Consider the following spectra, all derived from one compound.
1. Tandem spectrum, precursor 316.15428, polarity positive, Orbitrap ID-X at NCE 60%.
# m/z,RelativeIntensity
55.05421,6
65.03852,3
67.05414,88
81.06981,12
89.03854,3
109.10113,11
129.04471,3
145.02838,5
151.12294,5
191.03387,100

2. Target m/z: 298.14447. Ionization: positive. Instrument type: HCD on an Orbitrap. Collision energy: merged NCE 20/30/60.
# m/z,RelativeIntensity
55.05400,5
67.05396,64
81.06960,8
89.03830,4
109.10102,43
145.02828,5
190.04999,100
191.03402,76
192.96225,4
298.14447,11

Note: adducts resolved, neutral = 315.1470 from 316.15428 as [M+H]+; 315.1478 from 298.14447 as [M+H-H2O]+.
FORMULA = C18H21NO4
FRAGMENTS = from the [M+H]+ precursor, 145.02838 C9H5O2+, 109.10113 C8H13+, 81.06981 C6H9+, 67.05414 C5H7+, 55.05421 C4H7+
SMILES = O=C(NCC1(O)CCCCCC1)c1cc2ccccc2oc1=O
